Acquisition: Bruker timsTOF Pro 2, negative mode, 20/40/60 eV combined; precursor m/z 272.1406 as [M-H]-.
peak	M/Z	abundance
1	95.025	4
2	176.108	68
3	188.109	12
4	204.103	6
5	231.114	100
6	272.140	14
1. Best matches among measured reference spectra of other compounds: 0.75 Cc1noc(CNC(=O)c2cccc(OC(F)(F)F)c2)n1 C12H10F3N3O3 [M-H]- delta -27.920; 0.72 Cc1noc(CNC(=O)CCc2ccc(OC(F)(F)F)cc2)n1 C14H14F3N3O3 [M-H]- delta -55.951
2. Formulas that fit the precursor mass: C15H19N3O2 (+0.5 ppm), C10H22F3N3S (-2.8 ppm), C10H20ClN7 (+3.7 ppm), C8H16FN9O (+6.2 ppm); 13 CHNOPSFCl formulas within 10 ppm
3. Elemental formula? C15H19N3O2
4. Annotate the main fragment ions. 188.109 C12H14NO-, 176.108 C11H14NO-, 95.025 C4H3N2O-
5. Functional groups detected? amide, benzene ring
6. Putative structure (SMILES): Cc1noc(CNC(=O)c2ccc(C(C)(C)C)cc2)n1
7. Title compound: 4-tert-butyl-N-[(3-methyl-1,2,4-oxadiazol-5-yl)methyl]benzamide
